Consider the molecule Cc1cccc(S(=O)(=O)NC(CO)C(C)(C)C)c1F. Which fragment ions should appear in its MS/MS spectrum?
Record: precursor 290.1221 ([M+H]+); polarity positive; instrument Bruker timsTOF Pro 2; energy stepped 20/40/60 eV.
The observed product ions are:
83.0304|278, 83.0850|38, 109.0443|1000, 125.0417|26, 126.0460|26, 173.0031|178, 173.0083|502, 175.0011|33, 175.0063|72, 190.0329|614, 191.0429|26
